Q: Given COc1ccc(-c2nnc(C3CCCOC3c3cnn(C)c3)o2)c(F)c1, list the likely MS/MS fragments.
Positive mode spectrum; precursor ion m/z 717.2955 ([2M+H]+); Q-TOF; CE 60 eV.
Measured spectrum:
BIG PEAKS, 30-100%: [277.0988, 359.1520]
MID-SIZE PEAKS, 5-30%: [95.0612, 153.0351, 165.1050]
SMALL PEAKS, 0-5%: [120.0456]
